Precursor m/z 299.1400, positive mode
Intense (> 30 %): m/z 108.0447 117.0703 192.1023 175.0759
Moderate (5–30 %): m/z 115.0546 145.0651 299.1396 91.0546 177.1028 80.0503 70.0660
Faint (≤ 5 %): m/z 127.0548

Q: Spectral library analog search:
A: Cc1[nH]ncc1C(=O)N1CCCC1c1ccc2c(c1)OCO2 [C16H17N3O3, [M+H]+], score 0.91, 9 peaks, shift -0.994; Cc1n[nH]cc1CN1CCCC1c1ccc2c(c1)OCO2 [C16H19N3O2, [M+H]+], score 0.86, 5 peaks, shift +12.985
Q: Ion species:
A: [M+H]+
Q: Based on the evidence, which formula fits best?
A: C17H18N2O3
Q: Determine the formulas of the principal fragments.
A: 192.1023 C11H14NO2+; 177.1028 C10H13N2O+; 175.0759 C11H11O2+; 145.0651 C10H9O+; 117.0703 C9H9+; 115.0546 C9H7+; 108.0447 C6H6NO+; 91.0546 C7H7+
Q: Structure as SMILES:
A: Cc1cc[nH]c1C(=O)N1CCCC1c1ccc2c(c1)OCO2
Q: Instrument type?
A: Bruker timsTOF Pro 2
Q: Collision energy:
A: 20/40/60 eV combined
